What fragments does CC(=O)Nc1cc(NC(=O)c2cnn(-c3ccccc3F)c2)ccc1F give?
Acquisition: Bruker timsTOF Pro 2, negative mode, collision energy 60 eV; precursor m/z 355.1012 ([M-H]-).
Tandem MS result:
110.0415 = 999 C6H5FN-, 141.0454 = 800 C9H5N2-, 125.0518 = 374 C6H6FN2-, 104.0372 = 189 C6H4N2-, 90.0349 = 166 C6H4N-, 147.0559 = 81 C8H7N2O-, 167.0618 = 47, 114.0343 = 42 C8H4N-, 173.0334 = 41, 134.0418 = 32, 132.0327 = 31 C7H4N2O-, 95.0315 = 29, 95.0291 = 21 C6H4F-
CCS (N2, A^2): 187.9
